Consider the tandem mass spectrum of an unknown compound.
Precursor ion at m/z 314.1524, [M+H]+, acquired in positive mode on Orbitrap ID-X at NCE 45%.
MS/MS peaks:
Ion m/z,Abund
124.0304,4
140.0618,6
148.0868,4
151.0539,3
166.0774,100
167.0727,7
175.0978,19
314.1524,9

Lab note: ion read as [M+H]+, so M = 314.1524 - 1.0073 = 313.1451 Da.
Mass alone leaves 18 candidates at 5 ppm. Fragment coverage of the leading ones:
C15H16FN7 0.0 ppm, 100%
C8H24N7O2PS +0.5 ppm, 89%
C12H17F2N7O -3.6 ppm, 100%
C14H20FN3O4 +4.3 ppm, 80%
C22H19NO -4.9 ppm, 84%
Coverage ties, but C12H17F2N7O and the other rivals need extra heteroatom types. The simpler C15H16FN7 is right (0.0 ppm; RDBE 11).
Which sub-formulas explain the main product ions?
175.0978 C9H11N4+, loss of C6H6FN3
167.0727 C7H8FN4+, loss of C8H9N3
166.0774 C8H9FN3+, loss of C7H8N4
148.0868 C8H10N3+, loss of C7H7FN4
140.0618 C6H7FN3+, loss of C9H10N4
124.0304 C5H3FN3+, loss of C10H14N4
Fragment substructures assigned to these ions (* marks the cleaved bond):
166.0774 *CCN(CC*)c1ncc(F)cn1
These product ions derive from Cc1cc(N2CCN(c3ncc(F)cn3)CC2)n2nccc2n1, molecular formula C15H16FN7.
